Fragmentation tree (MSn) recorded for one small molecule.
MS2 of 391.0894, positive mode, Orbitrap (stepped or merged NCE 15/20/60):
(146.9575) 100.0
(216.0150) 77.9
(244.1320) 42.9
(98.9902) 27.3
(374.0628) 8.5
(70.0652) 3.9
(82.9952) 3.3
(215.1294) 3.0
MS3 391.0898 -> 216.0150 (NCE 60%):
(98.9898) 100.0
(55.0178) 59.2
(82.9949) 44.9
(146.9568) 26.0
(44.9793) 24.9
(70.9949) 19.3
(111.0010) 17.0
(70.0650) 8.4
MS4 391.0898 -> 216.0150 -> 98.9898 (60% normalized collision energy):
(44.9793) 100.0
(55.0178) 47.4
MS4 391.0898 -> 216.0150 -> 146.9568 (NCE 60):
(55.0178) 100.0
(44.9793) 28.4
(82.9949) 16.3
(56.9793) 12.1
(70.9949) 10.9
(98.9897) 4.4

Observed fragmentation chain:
C17H19N4O3S2+ -(C9H9N3O)-> C8H10NO2S2+ -(C4H7N)-> C4H3O2S2+
adduct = [M+H]+
formula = C17H18N4O3S2
smiles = c1cc(-c2noc(C3CCCN3S(=O)(=O)c3cccs3)n2)ccc1CN
